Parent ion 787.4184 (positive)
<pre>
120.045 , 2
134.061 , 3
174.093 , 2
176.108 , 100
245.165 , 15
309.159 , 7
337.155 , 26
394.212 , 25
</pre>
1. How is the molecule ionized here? [2M+H]+
2. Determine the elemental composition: C23H27N3O3
3. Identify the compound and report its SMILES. CC1(C)CN(CC(=O)NCc2cccc(C(=O)NC3CC3)c2)c2ccccc2O1
4. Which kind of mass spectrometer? Bruker timsTOF Pro 2
5. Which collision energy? 60 eV
6. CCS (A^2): 274.1
